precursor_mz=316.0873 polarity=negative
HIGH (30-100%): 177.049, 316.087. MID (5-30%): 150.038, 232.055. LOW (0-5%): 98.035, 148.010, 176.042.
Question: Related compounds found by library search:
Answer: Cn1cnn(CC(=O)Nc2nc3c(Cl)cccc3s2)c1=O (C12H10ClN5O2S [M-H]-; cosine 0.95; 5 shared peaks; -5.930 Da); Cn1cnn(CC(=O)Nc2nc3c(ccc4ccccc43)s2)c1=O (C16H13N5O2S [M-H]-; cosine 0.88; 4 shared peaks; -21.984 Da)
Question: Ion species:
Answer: [M-H]-
Question: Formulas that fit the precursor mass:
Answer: C14H15N5O2S (-0.2 ppm), C9H15F4N5OS (+3.9 ppm), C13H17ClF5N (-7.5 ppm); 53 CHNOPSFCl formulas within 10 ppm
Question: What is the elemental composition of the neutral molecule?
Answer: C14H15N5O2S
Question: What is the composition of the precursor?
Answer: C14H14N5O2S-
Question: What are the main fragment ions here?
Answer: 177.049 C9H9N2S-; 150.038 C8H8NS-
Question: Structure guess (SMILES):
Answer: n1(CC(=O)Nc2nc3ccc(CC)cc3s2)ncn(C)c1=O
Question: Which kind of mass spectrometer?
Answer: Bruker timsTOF Pro 2
Question: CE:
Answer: stepped 20/40/60 eV
Question: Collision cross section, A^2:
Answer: 189.5
